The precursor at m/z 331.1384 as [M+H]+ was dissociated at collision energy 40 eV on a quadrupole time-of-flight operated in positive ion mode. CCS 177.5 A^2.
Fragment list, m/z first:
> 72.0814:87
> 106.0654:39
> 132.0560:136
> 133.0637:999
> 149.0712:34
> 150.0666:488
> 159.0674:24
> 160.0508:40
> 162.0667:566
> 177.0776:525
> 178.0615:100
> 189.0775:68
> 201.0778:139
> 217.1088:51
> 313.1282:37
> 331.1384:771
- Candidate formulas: C14H17F3N4O2 (+2.3 ppm), C11H24ClFN4O2S (+5.7 ppm), C13H21F3O6 (+6.4 ppm), C13H27FO4S2 (-7.1 ppm); 58 CHNOPSFCl formulas within 10 ppm
- Suggest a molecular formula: C14H17F3N4O2
- Which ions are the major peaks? 177.0776 C8H9N4O+, 162.0667 C8H8N3O+, 132.0560 C7H6N3+
- Structure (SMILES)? Cc1[nH]nc2ncc(C(=O)NC(C(C)C)C(O)C(F)(F)F)cc12
